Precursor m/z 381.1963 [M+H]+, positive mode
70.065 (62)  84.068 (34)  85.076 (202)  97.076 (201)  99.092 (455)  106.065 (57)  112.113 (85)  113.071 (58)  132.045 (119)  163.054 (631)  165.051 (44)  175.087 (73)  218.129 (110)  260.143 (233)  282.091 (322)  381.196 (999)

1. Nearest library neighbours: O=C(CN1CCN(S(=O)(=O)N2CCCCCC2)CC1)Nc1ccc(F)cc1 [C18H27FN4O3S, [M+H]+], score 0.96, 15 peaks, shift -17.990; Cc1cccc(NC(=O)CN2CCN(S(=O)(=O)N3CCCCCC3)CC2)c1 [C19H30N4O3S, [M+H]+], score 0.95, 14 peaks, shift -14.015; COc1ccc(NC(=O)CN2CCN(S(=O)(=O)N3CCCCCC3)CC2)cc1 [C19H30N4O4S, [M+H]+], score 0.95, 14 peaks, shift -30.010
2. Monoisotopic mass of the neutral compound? 380.1882
3. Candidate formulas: C18H25F5N2O (+0.8 ppm), C18H28N4O3S (+2.1 ppm), C19H21FN8 (+4.5 ppm), C18H33FO3S2 (+9.2 ppm); 63 CHNOPSFCl formulas within 10 ppm
4. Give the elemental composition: C18H28N4O3S
5. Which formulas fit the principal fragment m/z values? 282.091 C12H16N3O3S+, 260.143 C11H22N3O2S+, 99.092 C5H11N2+, 97.076 C5H9N2+, 85.076 C4H9N2+
6. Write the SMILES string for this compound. O=C(CN1CCN(S(=O)(=O)N2CCCCCC2)CC1)Nc1ccccc1
7. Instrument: Bruker timsTOF Pro 2
8. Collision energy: 20/40/60 eV combined
9. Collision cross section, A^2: 196.6
